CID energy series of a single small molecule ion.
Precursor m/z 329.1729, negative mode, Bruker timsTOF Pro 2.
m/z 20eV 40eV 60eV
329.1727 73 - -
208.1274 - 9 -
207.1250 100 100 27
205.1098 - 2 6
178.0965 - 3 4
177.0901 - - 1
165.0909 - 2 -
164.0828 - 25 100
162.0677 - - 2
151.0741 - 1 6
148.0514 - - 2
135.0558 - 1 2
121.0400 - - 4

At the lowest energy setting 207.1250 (C10H15N4O-) is the base peak; at the highest, 164.0828 (C8H10N3O-) is.
Ionized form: [M-H]-
Annotate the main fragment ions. 207.1250 C10H15N4O-; 164.0828 C8H10N3O-
What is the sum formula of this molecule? C16H22N6O2
Title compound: 1-{3-[2-(dimethylamino)-6-hydroxypyrimidin-4-yl]pyrrolidin-1-yl}-2-(1-methyl-1H-pyrazol-3-yl)ethan-1-one
What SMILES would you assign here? CN(C)c1nc(O)cc(C2CCN(C(=O)Cc3ccn(C)n3)C2)n1
